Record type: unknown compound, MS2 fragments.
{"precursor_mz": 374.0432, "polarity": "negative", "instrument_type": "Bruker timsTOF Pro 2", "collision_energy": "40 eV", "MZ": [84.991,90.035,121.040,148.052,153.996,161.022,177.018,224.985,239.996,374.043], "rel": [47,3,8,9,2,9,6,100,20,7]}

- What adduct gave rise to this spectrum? [M-H]-
- Identify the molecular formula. C14H12F3N3O4S
- Putative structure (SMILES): O=c1[nH]cnc2c1CCN(S(=O)(=O)c1cccc(OC(F)(F)F)c1)C2
